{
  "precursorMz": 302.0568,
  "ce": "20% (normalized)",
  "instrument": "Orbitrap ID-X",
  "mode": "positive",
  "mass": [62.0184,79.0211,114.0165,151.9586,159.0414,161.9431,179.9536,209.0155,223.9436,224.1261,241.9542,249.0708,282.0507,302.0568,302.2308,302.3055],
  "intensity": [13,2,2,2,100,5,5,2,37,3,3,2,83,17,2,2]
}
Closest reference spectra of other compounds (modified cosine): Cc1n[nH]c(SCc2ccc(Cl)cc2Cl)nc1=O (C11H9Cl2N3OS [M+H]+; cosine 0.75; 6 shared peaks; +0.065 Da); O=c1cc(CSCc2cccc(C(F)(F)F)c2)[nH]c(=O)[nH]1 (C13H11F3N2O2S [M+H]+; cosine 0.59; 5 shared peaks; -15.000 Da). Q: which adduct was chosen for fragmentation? [M+H]+. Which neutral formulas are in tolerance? C12H10F3N3OS (-0.5 ppm), C11H13Cl2N5O (-0.6 ppm), C9H17ClFN3OS2 (+3.2 ppm), C7H14ClFN5O3P (-3.8 ppm); 28 CHNOPSFCl formulas within 5 ppm. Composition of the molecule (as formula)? C12H10F3N3OS. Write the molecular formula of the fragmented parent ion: C12H11F3N3OS+. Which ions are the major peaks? 282.0507 C12H10F2N3OS+, 159.0414 C8H6F3+. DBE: 8. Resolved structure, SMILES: c1ccc(CSc2nc(=O)c(C)n[nH]2)cc1C(F)(F)F.
